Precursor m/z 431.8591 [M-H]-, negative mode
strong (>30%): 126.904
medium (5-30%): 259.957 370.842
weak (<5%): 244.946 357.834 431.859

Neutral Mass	432.8672
Formula	C9H9I2NO3
Diagnostic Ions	126.904 = iodide
Rdbe	5
Np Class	Amino acids and Peptides > Small peptides
Smiles	NC(Cc1cc(I)c(O)c(I)c1)C(=O)O
Name	3,5-Diiodo-L-tyrosine
Reported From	Homo sapiens
Instrument	Orbitrap ID-X
Collision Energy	NCE 30%
